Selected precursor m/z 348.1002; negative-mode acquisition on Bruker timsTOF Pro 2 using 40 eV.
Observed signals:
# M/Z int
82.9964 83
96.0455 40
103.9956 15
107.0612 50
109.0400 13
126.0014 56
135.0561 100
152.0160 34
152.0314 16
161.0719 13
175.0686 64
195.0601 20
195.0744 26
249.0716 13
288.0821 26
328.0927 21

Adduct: [M-H]-
Determine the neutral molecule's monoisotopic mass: 349.1072
Write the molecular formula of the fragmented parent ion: C14H17F3N3O2S-
What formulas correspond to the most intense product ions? 175.0686 C7H9F2N2O-; 135.0561 C7H7N2O-; 126.0014 C5H4NOS-; 107.0612 C6H7N2-; 82.9964 C4H3S-
Fragment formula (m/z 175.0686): C7H9F2N2O-
Identify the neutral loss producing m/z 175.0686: C7H8FNOS
So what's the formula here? C14H18F3N3O2S
Anyone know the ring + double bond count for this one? 6
Substructure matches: amide, tertiary amine, piperazine, thiophene, trifluoromethyl
Proposed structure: C(NC(=O)C(C)N1CCN(C(=O)c2ccsc2)CC1)C(F)(F)F
